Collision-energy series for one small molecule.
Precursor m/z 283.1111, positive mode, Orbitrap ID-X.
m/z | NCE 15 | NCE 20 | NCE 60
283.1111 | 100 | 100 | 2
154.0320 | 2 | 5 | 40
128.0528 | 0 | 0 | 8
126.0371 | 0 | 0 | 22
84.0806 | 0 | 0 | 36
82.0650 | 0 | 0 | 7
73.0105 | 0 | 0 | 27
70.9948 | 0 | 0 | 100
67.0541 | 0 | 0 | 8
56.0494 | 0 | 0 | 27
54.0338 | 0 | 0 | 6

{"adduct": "[M+H]+", "fragments": "154.0320 C7H8NOS+, 126.0371 C6H8NS+, 84.0806 C5H10N+, 56.0494 C3H6N+", "formula": "C13H18N2O3S", "smiles": "CCc1nc(C)c(C(=O)N2CCC(C)(C(=O)O)C2)s1"}
